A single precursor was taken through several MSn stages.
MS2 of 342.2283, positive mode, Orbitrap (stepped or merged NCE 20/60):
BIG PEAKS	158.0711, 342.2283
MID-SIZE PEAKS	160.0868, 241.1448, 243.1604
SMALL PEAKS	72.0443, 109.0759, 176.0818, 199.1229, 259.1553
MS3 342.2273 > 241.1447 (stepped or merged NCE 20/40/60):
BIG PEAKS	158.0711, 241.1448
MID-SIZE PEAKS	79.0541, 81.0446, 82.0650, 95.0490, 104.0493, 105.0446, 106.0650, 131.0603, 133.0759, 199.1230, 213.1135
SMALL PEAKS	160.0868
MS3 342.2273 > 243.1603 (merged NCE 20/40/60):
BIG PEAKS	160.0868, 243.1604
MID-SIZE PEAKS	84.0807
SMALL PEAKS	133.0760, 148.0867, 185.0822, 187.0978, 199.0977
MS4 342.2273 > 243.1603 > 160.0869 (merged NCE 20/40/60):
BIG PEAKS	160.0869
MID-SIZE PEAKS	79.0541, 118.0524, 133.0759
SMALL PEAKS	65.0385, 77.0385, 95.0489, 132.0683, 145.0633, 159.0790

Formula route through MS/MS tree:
C19H28N5O+ -(C5H11NO)-> C14H17N4+
C19H28N5O+ -(C5H9NO)-> C14H19N4+ -(C5H9N)-> C9H10N3+
{"adduct": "[M+H]+", "formula": "C19H27N5O", "smiles": "CCN(CC)C(=O)c1nc(N2CCCCC2)c2c(C)cc(C)nc2n1", "name": "N,N-DIETHYL-5,7-DIMETHYL-4-(PIPERIDIN-1-YL)PYRIDO[2,3-D]PYRIMIDINE-2-CARBOXAMIDE"}
